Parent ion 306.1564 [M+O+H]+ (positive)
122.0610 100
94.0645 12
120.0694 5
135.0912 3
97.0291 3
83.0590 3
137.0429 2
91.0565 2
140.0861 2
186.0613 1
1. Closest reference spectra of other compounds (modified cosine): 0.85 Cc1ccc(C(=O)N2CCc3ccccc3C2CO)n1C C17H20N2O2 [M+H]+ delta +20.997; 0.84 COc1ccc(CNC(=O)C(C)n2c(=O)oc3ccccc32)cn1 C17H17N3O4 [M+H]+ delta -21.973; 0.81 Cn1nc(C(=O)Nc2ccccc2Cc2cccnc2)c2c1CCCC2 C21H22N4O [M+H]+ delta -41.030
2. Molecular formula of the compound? C14H19N5O2
3. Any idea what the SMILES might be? COc1ccc(CN2CCOC(c3nncn3C)C2)cn1
4. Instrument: Bruker timsTOF Pro 2
5. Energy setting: 40 eV
6. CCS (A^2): 176.6
